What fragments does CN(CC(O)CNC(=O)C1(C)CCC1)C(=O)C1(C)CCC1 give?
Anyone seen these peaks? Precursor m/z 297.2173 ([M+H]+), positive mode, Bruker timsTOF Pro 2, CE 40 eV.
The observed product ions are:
mz = np.array([69.070, 70.065, 88.076, 96.082, 97.066, 110.097, 114.092, 128.108, 138.093, 170.120, 184.131])
relInt = np.array([44, 100, 13, 15, 16, 10, 12, 4, 3, 4, 6])
ann = ["C5H9+", "C4H8N+", "C4H10NO+", "C6H10N+", "C6H9O+", "C7H12N+", "C6H12NO+", "C7H14NO+", "C8H12NO+", "C9H16NO2+", ""]
